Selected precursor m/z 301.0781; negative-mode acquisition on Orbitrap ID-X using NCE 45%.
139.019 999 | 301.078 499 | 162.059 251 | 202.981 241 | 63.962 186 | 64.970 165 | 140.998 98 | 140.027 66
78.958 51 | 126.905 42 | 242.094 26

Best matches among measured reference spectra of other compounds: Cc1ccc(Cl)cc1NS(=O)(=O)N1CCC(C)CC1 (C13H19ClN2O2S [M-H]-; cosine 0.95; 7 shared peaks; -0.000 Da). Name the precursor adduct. [M-H]-. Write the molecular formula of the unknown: C13H19ClN2O2S. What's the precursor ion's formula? C13H18ClN2O2S-. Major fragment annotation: 202.981 C7H6ClNO2S-; 162.059 C6H12NO2S-; 140.027 C7H7ClN-; 64.970 HO2S-; 63.962 O2S-. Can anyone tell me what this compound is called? N-(5-chloro-2-methylphenyl)-1-azepanesulfonamide. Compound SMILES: Cc1ccc(Cl)cc1NS(=O)(=O)N1CCCCCC1.
